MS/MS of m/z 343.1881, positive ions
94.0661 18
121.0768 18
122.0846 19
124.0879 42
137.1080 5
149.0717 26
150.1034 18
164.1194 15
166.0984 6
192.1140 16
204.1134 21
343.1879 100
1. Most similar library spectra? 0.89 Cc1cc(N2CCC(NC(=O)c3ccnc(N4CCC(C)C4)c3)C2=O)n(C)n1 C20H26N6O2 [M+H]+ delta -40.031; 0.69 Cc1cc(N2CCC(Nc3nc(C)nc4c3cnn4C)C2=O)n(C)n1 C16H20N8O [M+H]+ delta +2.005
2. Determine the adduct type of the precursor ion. [M+H]+
3. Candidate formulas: C17H22N6O2 (+1.2 ppm), C16H27ClN4O2 (-4.2 ppm), C14H26N6O2S (-8.7 ppm); 44 CHNOPSFCl formulas within 10 ppm
4. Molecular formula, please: C17H22N6O2
5. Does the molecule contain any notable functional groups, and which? amide; lactam; pyridine; pyrazole
6. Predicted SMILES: Cc1cc(N2CCC(NC(=O)c3ccnc(N(C)C)c3)C2=O)n(C)n1
7. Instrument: Bruker timsTOF Pro 2
8. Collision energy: stepped 20/40/60 eV
9. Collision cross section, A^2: 196.6
